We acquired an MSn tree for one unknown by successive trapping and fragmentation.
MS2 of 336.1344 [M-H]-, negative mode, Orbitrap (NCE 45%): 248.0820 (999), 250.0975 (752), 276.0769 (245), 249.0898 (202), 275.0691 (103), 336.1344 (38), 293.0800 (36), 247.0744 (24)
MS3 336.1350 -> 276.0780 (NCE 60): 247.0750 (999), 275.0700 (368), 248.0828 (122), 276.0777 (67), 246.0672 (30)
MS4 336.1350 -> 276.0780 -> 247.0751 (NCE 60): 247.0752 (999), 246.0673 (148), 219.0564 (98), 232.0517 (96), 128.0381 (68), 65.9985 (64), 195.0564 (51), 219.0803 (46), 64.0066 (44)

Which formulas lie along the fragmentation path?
C19H18N3O3- -(C3H8O)-> C16H10N3O2- -(CHO)-> C15H9N3O-
FORMULA: C19H19N3O3
SMILES: Cc1ccc2c(Nc3ccc(O)cc3)c(C(=O)OC(C)C)cnc2n1
NAME: PROPAN-2-YL 4-[(4-HYDROXYPHENYL)AMINO]-7-METHYL-1,8-NAPHTHYRIDINE-3-CARBOXYLATE
